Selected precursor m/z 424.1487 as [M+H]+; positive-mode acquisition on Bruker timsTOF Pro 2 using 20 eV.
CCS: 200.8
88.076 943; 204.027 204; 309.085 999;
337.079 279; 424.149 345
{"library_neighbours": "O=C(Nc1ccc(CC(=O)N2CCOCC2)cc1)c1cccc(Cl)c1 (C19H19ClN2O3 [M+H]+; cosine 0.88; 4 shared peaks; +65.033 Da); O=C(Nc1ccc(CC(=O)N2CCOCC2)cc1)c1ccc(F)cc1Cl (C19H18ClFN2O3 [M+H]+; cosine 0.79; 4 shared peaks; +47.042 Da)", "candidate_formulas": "C20H20F3N3O4 (+2.0 ppm), C25H26ClNOS (-2.2 ppm), C12H25ClF3N7O2S (-4.0 ppm), C13H29ClF2N5O2PS (-5.2 ppm), C20H26FN3O2S2 (-8.6 ppm); 190 CHNOPSFCl formulas within 10 ppm", "formula": "C20H20F3N3O4", "fragments": "337.079 C16H12F3N2O3+; 309.085 C15H12F3N2O2+; 88.076 C4H10NO+", "smiles": "O=C(NC(C(=O)N1CCOCC1)c1ccccc1)c1ccc(OCC(F)(F)F)nc1", "name": "N-[2-(morpholin-4-yl)-2-oxo-1-phenylethyl]-6-(2,2,2-trifluoroethoxy)pyridine-3-carboxamide"}
